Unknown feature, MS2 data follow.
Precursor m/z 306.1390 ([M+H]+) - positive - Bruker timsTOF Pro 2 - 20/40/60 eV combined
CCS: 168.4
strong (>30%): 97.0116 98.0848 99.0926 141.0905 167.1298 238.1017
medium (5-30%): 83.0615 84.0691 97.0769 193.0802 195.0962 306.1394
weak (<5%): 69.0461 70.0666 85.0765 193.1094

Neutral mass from [M+H]+: 306.1390 - 1.0073 = 305.1317 Da.
Against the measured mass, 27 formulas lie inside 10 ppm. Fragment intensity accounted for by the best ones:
C11H20FN5O2S -1.5 ppm, 99%
C14H19N5OS +2.3 ppm, 99%
C11H17F2N5O3 +5.8 ppm, 92%
Candidate C14H19N5OS preferred (+2.3 ppm, RDBE 8); candidates such as C11H20FN5O2S achieve the same coverage only with more heteroatom kinds.
Proposed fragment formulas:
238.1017 C11H16N3OS+, loss of C3H4N2
167.1298 C8H15N4+, loss of C6H5NOS
141.0905 C6H11N3O+, loss of C8H9N2S
99.0926 C5H11N2+, loss of C9H9N3OS
98.0848 C5H10N2+, loss of C9H10N3OS
97.0769 C5H9N2+, loss of C9H11N3OS
97.0116 C5H5S+, loss of C9H15N5O
Thus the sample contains 3-(1H-imidazol-2-yl)-4-methyl-N-[(thiophen-3-yl)methyl]piperazine-1-carboxamide (C14H19N5OS), drawn as CN1CCN(C(=O)NCc2ccsc2)CC1c1ncc[nH]1.
Stereo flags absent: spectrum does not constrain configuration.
